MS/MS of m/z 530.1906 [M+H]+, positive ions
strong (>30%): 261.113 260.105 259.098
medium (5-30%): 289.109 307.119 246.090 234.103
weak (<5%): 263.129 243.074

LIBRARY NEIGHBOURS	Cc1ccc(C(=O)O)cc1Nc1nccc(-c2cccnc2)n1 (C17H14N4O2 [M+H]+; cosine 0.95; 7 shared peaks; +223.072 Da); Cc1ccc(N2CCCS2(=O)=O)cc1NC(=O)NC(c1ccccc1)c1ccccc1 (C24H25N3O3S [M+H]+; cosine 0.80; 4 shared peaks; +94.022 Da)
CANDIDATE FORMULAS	C28H22F3N7O (-0.9 ppm), C25H37ClNO5PS (+2.8 ppm), C16H35NO18 (-3.9 ppm); 216 CHNOPSFCl formulas within 5 ppm
FORMULA	C28H22F3N7O
GROUPS	amide; aniline nitrogen; benzene ring; pyridine; imidazole; pyrimidine; trifluoromethyl
SMILES	Cc1cn(-c2cc(NC(=O)c3ccc(C)c(Nc4nccc(-c5cccnc5)n4)c3)cc(C(F)(F)F)c2)cn1
NAME	Nilotinib
INSTRUMENT	Orbitrap ID-X
COLLISION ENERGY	NCE 60
